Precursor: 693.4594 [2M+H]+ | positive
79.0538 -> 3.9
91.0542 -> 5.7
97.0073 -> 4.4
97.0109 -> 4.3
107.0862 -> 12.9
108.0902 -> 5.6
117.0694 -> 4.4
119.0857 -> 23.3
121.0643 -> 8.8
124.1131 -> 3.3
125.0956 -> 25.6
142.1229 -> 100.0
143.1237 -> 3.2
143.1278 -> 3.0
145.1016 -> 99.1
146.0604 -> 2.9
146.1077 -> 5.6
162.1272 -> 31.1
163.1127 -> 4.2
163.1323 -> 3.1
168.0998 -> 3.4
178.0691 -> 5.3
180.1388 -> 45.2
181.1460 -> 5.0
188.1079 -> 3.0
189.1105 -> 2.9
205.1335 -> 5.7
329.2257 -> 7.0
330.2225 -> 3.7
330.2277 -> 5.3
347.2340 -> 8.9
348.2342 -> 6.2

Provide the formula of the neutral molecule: C20H30N2O3. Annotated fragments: 180.1388 C11H18NO+, 145.1016 C11H13+, 142.1229 C8H16NO+. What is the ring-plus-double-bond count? 7. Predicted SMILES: CC(O)CC(CNC(=O)NC1CCCC2OCCC12)c1ccccc1. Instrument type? Bruker timsTOF Pro 2. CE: 60 eV. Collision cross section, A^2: 269.9.
